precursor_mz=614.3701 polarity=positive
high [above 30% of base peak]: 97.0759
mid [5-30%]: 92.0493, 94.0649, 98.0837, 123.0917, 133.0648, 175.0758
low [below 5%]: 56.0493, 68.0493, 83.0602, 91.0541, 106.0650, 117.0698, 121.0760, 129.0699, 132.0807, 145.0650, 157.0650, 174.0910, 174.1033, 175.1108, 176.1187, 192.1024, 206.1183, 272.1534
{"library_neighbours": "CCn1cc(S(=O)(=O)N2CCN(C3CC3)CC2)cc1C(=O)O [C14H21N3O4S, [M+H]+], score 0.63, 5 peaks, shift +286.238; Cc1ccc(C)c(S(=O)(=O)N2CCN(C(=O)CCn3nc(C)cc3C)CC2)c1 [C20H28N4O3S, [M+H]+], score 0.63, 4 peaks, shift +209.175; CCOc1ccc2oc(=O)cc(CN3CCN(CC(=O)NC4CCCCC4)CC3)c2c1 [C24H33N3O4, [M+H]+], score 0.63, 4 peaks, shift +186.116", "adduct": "[M+H]+", "neutral_mass": "613.3628", "formula": "C36H47N5O4", "fragments": "175.0758 C11H11O2+, 133.0648 C9H9O+, 97.0759 C5H9N2+", "class": "Organic acids and derivatives > Carboxylic acids and derivatives > Amino acids, peptides, and analogues", "smiles": "CC(C)(C)NC(=O)C1CN(Cc2cccnc2)CCN1CC(O)CC(Cc1ccccc1)C(=O)NC1c2ccccc2CC1O", "name": "indinavir", "instrument": "Orbitrap ID-X", "collision_energy": "NCE 60%"}
